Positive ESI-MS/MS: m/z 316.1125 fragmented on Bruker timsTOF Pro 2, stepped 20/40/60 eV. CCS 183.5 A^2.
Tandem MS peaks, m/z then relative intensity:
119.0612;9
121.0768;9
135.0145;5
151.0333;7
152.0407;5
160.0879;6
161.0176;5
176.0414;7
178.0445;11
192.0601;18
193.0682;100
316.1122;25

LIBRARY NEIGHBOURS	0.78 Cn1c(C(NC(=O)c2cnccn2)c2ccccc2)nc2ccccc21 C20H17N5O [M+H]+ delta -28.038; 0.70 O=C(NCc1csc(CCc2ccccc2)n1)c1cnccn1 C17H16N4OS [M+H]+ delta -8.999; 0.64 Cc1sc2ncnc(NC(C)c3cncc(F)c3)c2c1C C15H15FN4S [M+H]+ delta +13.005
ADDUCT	[M+H]+
CANDIDATE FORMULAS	C16H14F5N (+1.9 ppm), C16H17N3O2S (+3.4 ppm), C8H21N5O4S2 (+5.5 ppm); 49 CHNOPSFCl formulas within 10 ppm
FORMULA	C16H17N3O2S
FRAGMENTS	192.0601 C9H10N3S+, 178.0445 C8H8N3S+, 176.0414 C9H8N2S+
SMILES	COc1ccc(OCc2nc(-c3cn(C)nc3C)cs2)cc1
NAME	4-(1,3-dimethyl-1H-pyrazol-4-yl)-2-[(4-methoxyphenoxy)methyl]-1,3-thiazole
